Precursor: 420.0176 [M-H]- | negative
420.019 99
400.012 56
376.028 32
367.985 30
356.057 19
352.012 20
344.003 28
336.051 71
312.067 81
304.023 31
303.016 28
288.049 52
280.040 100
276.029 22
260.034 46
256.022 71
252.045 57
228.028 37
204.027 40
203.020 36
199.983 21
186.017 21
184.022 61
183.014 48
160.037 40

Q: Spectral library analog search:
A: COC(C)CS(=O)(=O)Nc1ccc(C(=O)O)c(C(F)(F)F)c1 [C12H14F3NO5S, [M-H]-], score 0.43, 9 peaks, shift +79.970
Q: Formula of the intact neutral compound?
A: C16H11F4NO6S
Q: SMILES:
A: COC(=O)c1ccc(F)cc1S(=O)(=O)Nc1ccc(C(=O)O)c(C(F)(F)F)c1
Q: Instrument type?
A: Bruker timsTOF Pro 2
Q: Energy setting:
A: 40 eV
Q: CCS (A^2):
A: 181.8
